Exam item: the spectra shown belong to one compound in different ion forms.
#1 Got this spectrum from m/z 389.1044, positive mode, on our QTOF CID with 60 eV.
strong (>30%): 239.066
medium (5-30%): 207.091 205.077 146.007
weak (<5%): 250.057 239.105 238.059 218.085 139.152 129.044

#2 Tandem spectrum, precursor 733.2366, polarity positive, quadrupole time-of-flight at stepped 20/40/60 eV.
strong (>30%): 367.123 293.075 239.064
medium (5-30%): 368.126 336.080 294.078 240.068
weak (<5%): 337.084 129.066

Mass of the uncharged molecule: 366.1152 from 389.1044 as [M+Na]+, 366.1147 from 733.2366 as [2M+H]+.
What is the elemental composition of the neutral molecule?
C19H18N4O2S
Major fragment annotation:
from the [M+Na]+ precursor, 239.066 C14H11N2S+; 146.007 C8H4NS+
What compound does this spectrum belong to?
3-methyl-1-{3-[(4-phenylphthalazin-1-yl)sulfanyl]propanoyl}urea
SMILES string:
CNC(=O)NC(=O)CCSc1nnc(-c2ccccc2)c2ccccc12
